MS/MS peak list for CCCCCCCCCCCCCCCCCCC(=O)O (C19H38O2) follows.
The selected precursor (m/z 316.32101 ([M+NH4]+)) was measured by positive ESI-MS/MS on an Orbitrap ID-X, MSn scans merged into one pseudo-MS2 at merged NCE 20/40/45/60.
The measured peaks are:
57.06975 <37> <C4H9+>; 70.06501 <22>; 71.08533 <16> <C5H11+>; 88.07557 <38>; 102.09127 <15>; 106.08616 <37>; 316.32136 <100>
